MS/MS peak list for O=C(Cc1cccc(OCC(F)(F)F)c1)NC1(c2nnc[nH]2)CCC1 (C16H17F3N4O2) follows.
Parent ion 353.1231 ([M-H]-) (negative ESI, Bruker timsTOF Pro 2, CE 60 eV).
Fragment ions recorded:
68.0250:3 106.0423:26 109.0508:100 120.0571:12 137.0789:24 137.0830:57
CCS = 184.6
